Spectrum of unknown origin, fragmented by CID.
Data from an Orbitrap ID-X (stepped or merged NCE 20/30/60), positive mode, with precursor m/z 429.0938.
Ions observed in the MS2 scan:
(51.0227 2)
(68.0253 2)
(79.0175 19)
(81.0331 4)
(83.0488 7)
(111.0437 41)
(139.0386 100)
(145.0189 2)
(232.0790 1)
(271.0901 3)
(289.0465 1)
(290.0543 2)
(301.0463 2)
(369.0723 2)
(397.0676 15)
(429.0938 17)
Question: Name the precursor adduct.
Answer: [M+H]+
Question: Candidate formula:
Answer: C21H20N2O4S2
Question: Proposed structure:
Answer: c1(SCc2ccc(C(=O)OC)o2)nc2c(c(=O)n1-c1cc(C)cc(C)c1)SCC2
